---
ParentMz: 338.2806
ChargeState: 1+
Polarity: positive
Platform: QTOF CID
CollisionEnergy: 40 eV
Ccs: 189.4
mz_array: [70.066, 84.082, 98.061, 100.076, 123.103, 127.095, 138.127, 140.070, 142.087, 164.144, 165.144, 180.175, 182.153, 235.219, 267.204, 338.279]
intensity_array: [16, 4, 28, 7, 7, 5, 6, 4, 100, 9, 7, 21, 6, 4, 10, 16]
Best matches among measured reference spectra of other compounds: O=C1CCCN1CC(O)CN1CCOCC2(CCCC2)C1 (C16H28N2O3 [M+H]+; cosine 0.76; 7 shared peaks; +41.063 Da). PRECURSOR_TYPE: [M+H]+. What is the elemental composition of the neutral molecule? C19H35N3O2. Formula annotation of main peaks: 180.175 C12H22N+; 142.087 C7H12NO2+; 98.061 C5H8NO+. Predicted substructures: lactam; alcohol; tertiary amine; piperidine; pyrrolidine. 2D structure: O=C1CCCN1CC(O)CN1CCC(CCCN2CCCC2)CC1.
